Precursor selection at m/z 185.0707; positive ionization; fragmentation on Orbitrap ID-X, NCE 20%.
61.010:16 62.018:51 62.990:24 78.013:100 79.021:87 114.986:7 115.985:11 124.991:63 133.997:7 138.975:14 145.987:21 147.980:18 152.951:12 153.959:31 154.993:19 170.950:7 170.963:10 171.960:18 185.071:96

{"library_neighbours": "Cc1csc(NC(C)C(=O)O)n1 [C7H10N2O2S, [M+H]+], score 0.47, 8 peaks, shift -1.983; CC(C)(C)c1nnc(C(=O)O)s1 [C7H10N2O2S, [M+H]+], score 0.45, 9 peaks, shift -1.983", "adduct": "[M+H-H2O]+", "formula": "C11H10N2O2", "precursor_ion": "C11H9N2O+"}
